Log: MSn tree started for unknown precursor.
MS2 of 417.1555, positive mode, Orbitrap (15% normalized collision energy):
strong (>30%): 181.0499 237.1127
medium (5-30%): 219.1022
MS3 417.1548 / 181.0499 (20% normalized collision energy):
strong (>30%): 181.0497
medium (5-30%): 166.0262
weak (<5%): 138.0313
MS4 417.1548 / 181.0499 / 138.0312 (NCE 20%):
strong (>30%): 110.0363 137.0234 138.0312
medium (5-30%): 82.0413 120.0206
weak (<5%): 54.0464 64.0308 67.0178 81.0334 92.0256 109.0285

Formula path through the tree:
C22H25O8+, minus C13H16O4 gives C9H9O4+, minus C2H3O gives C7H6O3+
Question: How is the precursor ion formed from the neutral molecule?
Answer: [M+H]+
Question: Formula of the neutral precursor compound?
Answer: C22H24O8
Question: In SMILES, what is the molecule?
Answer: CC=CC1=CC2=C(CO1)C(=O)C(C)(O)C(OC(=O)c1c(O)cc(OC)c(O)c1C)C2
